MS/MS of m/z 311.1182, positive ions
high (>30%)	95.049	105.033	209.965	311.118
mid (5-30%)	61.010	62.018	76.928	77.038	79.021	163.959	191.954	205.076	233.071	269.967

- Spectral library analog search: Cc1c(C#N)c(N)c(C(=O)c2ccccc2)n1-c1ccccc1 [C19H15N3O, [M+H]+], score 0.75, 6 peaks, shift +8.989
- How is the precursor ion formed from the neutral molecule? [M+H]+
- Formula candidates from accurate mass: C21H14N2O (+1.0 ppm), C18H15FN2O2 (-2.7 ppm), C11H20F5O2P (-3.8 ppm); 26 CHNOPSFCl formulas within 5 ppm
- Formula: C21H14N2O
- What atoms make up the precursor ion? C21H15N2O+
- Write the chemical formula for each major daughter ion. 233.071 C15H9N2O+, 205.076 C14H9N2+, 105.033 C7H5O+, 77.038 C6H5+
- Which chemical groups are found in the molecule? ketone; nitrile; benzene ring; pyridine
- Canonical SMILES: Cc1c(C#N)c2c3ccccc3ccn2c1C(=O)c1ccccc1
- Instrument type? Orbitrap ID-X
- Collision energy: NCE 20/45/60 merged
